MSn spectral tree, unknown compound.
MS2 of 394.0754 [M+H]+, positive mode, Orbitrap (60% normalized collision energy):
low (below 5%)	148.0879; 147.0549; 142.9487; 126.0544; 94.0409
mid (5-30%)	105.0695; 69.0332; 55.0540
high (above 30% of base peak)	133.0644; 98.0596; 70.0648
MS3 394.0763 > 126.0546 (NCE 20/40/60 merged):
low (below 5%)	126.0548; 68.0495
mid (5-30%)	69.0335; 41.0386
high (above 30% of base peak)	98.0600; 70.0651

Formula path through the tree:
C17H21BrN3O3+ -(C11H13BrN2O)-> C6H8NO2+
FORMULA	C17H20BrN3O3
SMILES	CC(C)C(Oc1ccc(Br)cc1)c1noc(CN2CCCC2=O)n1
